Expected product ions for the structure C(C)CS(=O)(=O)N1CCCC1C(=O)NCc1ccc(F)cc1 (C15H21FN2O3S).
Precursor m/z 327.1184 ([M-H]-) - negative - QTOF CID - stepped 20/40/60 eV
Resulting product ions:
| mass | INTENSITY | ion |
| :-: | :-: | :-: |
| 63.9623 | 3 | O2S- |
| 95.0305 | 29 | C6H4F- |
| 107.0173 | 19 | C3H7O2S- |
| 124.0573 | 3 | C7H7FN- |
| 193.0779 | 4 | C10H10FN2O- |
| 219.0944 | 4 | C12H12FN2O- |
| 221.1097 | 100 | C12H14FN2O- |
| 327.1180 | 6 | C15H20FN2O3S- |
